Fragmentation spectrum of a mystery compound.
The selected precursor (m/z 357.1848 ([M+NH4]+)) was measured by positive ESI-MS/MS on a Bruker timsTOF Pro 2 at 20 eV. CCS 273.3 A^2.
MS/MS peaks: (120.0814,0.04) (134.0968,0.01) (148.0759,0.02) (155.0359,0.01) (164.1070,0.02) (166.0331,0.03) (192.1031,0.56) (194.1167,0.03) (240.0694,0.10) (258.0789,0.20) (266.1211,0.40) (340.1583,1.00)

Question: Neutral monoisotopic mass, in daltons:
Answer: 339.1504
Question: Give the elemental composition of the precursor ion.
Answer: C17H29N2O4S+
Question: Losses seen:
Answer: H3N (ammonia from the adduct) to 340.1583
Question: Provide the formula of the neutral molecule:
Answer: C17H25NO4S
Question: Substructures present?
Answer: amide; sulfone; benzene ring
Question: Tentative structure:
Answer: CCOCC(=O)Nc1cccc(CS(=O)(=O)C2CCCCC2)c1
